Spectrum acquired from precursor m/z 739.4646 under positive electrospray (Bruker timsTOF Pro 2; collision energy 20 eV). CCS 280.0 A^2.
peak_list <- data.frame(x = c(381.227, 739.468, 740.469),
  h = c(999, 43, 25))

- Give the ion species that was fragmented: [2M+Na]+
- Elemental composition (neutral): C20H30N4O2
